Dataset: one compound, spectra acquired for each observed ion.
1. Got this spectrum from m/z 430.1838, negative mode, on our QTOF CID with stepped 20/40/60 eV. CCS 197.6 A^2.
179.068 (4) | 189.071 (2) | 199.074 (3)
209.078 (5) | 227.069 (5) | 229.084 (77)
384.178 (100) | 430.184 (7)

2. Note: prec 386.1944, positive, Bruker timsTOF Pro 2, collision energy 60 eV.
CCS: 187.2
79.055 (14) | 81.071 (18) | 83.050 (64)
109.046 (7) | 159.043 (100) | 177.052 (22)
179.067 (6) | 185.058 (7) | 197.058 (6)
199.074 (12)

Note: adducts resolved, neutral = 385.1856 from 430.1838 as [M+HCOO]-; 385.1871 from 386.1944 as [M+H]+.
- Candidate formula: C20H26F3NO3
- Annotate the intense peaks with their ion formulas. from the [M+H]+ precursor, 199.074 C11H10F3+, 197.058 C11H8F3+, 185.058 C10H8F3+, 83.050 C5H7O+, 81.071 C6H9+
- 2D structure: c1cc(C(F)(F)F)cc(C2(CNC(=O)CCC3CCOC3)CCOCC2)c1
- Proper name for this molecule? 3-(oxolan-3-yl)-N-({4-[3-(trifluoromethyl)phenyl]oxan-4-yl}methyl)propanamide
